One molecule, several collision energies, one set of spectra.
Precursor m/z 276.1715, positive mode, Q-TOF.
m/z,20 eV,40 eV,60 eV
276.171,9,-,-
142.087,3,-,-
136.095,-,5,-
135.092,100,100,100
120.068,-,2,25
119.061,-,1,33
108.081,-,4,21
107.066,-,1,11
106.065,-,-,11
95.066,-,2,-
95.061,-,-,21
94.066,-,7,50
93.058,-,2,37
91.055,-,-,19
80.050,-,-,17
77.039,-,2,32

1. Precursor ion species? [M+H]+
2. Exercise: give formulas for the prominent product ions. 135.092 C8H11N2+, 120.068 C7H8N2+, 119.061 C7H7N2+, 108.081 C7H10N+, 106.065 C7H8N+, 95.061 C5H7N2+, 94.066 C6H8N+, 93.058 C6H7N+
3. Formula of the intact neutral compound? C15H21N3O2
4. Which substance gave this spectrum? N-(1-methyl-4,5,6,7-tetrahydro-1H-indazol-4-yl)-5-oxaspiro[2.4]heptane-1-carboxamide
5. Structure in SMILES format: Cn1ncc2c1CCCC2NC(=O)C1CC12CCOC2
